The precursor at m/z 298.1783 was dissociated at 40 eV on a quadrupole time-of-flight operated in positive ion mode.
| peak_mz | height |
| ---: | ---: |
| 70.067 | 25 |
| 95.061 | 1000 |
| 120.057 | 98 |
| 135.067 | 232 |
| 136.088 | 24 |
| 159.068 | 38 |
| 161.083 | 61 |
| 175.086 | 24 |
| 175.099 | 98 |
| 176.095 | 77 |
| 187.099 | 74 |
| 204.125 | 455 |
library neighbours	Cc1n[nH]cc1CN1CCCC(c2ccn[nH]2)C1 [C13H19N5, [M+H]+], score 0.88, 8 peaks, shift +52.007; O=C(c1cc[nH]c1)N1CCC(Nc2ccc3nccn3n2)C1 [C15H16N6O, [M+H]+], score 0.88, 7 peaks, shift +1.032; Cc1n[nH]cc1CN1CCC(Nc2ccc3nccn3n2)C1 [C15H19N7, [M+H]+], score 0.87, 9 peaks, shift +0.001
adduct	[M+H]+
neutral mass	297.1702
formula	C15H19N7
fragments	204.125 C10H14N5+; 135.067 C6H7N4+; 95.061 C5H7N2+
smiles	Cc1c[nH]nc1CN1CCC(Nc2ccc3nccn3n2)C1
